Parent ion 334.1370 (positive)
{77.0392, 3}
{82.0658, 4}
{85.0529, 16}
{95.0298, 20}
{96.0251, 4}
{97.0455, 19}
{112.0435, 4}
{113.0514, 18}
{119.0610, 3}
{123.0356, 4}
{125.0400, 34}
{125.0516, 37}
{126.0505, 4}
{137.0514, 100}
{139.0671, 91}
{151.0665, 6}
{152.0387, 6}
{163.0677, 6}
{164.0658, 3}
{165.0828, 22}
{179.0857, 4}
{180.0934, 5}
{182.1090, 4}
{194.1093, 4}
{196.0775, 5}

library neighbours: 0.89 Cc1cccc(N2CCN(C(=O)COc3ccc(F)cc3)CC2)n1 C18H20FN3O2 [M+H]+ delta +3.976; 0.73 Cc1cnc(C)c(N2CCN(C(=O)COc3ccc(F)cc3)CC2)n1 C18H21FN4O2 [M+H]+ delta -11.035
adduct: [M+H]+
candidate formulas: C9H24FN5O3S2 (-2.2 ppm), C17H17F2N3O2 (+2.5 ppm), C15H25FNO2PS (-9.1 ppm); 54 CHNOPSFCl formulas within 10 ppm
formula: C17H17F2N3O2
precursor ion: C17H18F2N3O2+
smiles: O=C(COc1ccc(F)cc1)N1CCN(c2ncccc2F)CC1
instrument: Bruker timsTOF Pro 2
collision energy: 40 eV
ccs: 167.1
